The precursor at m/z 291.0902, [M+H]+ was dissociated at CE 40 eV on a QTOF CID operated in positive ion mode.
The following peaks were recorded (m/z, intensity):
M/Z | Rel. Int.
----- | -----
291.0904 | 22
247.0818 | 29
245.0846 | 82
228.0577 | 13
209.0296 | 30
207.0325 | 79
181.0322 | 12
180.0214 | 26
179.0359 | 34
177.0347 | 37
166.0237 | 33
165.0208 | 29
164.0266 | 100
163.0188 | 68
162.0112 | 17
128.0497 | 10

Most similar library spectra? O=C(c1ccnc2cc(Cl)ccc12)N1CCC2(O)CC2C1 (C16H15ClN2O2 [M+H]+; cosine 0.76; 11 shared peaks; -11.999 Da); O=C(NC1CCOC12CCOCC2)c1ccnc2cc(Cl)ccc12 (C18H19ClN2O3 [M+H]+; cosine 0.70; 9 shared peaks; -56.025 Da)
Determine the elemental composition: C15H15ClN2O2
Can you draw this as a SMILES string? O=C(NC1CCCC1O)c1ccnc2cc(Cl)ccc12
Best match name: 7-chloro-N-[(1S,2S)-2-hydroxycyclopentyl]quinoline-4-carboxamide
